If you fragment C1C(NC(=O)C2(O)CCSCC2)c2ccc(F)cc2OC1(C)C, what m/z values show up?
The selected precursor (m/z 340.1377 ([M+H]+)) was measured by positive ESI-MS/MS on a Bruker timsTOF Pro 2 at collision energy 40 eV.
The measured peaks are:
[179.0874, 100] "C11H12FO+"
[125.0399, 14] "C7H6FO+"
[151.0559, 11] "C9H8FO+"
[137.0401, 11] "C8H6FO+"
[207.0367, 10]
[109.0452, 10] "C7H6F+"
[117.0375, 6] "C5H9OS+"
[151.0924, 5] "C10H12F+"
[164.0640, 4] "C10H9FO+"
Ion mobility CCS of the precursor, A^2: 180.4
